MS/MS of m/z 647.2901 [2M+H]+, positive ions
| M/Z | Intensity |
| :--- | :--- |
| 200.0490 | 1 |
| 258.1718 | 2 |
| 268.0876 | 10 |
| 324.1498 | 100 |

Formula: C14H21N5O2S
Smiles: Cc1c(C2CC2)n[nH]c1NS(=O)(=O)c1cnn(C(C)(C)C)c1
Instrument: Bruker timsTOF Pro 2
Collision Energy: 40 eV
Ccs: 258.0
